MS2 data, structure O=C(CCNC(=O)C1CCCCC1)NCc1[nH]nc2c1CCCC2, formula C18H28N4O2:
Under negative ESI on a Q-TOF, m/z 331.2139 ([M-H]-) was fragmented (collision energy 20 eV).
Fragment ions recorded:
Product m/z, rel_int, assignment
70.0308, 0.03, C3H4NO-
126.0926, 0.26, C7H12NO-
179.1198, 0.02, C10H15N2O-
197.1303, 1.00, C10H17N2O2-
204.1149, 0.87, C11H14N3O-
331.2145, 0.80, C18H27N4O2-
Collision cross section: 183.7
